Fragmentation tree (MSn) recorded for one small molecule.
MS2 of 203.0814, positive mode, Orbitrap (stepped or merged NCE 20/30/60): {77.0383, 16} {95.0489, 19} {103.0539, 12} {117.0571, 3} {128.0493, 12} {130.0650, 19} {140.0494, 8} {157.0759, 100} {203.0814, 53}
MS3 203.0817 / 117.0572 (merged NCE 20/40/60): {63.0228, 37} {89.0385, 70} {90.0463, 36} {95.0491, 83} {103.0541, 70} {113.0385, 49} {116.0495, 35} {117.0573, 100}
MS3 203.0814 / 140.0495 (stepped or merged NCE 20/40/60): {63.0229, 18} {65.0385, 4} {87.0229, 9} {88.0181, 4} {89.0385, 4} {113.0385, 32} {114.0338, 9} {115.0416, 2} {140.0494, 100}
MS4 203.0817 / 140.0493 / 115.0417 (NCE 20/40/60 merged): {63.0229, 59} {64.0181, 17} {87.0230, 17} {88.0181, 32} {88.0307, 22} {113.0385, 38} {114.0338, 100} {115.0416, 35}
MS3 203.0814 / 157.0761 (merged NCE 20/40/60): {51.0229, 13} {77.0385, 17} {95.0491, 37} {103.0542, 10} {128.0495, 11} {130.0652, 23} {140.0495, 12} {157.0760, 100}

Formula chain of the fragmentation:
C11H11N2O2+, minus CH5NO2 gives C10H6N+, minus C2H gives C8H5N+
C11H11N2O2+, minus CH2O2 gives C10H9N2+
1. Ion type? [M+H]+
2. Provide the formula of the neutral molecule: C11H10N2O2
3. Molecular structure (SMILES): O=C(O)Cn1ccc(-c2ccccc2)n1
